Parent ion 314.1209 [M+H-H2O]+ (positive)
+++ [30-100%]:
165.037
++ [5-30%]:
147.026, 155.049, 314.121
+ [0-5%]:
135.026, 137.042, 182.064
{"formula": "C18H21NO3S", "groups": "amide; alcohol; thioether; benzene ring; furan", "smiles": "CCSc1ccccc1C(=O)NCC1(O)CCCc2occc21", "instrument": "Orbitrap ID-X", "collision_energy": "NCE 20%"}
